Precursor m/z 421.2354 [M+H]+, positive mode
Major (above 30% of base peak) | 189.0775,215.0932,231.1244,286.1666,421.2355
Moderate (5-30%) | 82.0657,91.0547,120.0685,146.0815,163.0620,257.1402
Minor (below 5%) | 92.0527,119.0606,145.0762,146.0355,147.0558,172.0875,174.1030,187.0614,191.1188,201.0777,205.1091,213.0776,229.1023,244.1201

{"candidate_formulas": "C20H37O7P (+1.0 ppm), C23H28N6O2 (+1.8 ppm), C19H33FN2O7 (+2.2 ppm), C20H32N6O2S (-6.2 ppm); 93 CHNOPSFCl formulas within 10 ppm", "formula": "C23H28N6O2", "fragments": "286.1666 C15H20N5O+; 231.1244 C12H15N4O+; 215.0932 C11H11N4O+; 189.0775 C9H9N4O+; 120.0685 C7H8N2+", "diagnostic_ions": "91.0547 = benzyl/tropylium", "smiles": "CC(C)c1noc(-c2ccnc(N3CCN(CC(=O)NCc4ccccc4)CC3)c2)n1", "instrument": "Bruker timsTOF Pro 2", "collision_energy": "stepped 20/40/60 eV", "ccs": "220.5"}
